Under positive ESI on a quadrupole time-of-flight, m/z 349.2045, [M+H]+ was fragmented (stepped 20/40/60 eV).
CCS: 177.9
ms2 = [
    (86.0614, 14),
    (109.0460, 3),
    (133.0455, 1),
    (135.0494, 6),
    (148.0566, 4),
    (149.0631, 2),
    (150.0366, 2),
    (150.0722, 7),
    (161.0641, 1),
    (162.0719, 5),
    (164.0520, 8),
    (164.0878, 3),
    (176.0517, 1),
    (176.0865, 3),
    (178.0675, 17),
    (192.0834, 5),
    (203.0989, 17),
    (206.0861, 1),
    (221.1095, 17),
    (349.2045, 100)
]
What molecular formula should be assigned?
C18H25FN4O2
Structural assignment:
CCN1CCC(NC(=O)c2cc(F)ccc2N2CCN(C)CC2)C1=O
Which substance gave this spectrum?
N-(1-ethyl-2-oxopyrrolidin-3-yl)-5-fluoro-2-(4-methylpiperazin-1-yl)benzamide
